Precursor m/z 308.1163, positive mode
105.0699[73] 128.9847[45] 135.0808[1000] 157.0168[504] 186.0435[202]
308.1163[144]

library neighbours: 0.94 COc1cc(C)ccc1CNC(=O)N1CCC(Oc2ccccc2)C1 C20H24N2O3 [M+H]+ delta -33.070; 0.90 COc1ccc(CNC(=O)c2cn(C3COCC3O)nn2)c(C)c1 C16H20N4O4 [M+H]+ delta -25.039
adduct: [M+H]+
formula: C15H18ClN3O2
smiles: CCn1ncc(Cl)c1C(=O)NCc1cccc(OC)c1C
name: 4-chloro-1-ethyl-N-[(3-methoxy-2-methylphenyl)methyl]-1H-pyrazole-5-carboxamide
instrument: Bruker timsTOF Pro 2
collision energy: 20 eV
ccs: 167.8
